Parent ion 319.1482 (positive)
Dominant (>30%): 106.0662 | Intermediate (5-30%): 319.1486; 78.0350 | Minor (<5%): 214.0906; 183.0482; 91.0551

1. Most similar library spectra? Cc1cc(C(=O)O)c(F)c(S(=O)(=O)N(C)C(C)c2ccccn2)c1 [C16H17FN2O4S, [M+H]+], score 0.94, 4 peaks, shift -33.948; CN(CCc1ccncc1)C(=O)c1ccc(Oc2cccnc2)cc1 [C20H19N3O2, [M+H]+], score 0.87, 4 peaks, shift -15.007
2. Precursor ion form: [M+H]+
3. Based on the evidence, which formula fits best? C17H22N2O2S
4. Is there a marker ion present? 91.0551 = benzyl/tropylium
5. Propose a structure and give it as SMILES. CC(C)c1ccccc1S(=O)(=O)N(C)C(C)c1ccccn1
6. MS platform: Bruker timsTOF Pro 2
7. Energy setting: stepped 20/40/60 eV
8. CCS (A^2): 171.3
